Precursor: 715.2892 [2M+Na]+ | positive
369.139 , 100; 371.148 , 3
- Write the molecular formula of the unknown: C16H21F3N2O3
- Instrument: Bruker timsTOF Pro 2
- CE: 40 eV
- CCS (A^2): 259.5
